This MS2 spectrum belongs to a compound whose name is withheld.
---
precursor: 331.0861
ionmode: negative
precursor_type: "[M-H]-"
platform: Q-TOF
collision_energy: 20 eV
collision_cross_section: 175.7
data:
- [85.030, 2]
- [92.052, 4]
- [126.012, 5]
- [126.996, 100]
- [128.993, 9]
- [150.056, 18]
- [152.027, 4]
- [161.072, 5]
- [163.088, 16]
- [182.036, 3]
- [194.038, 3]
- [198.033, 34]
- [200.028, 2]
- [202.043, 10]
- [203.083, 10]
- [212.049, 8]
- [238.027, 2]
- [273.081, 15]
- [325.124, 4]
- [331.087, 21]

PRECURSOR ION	C17H16ClN2O3-
FORMULA	C17H17ClN2O3
SMILES	CC(NC(=O)COc1ccc(Cl)cc1)C(=O)Nc1ccccc1
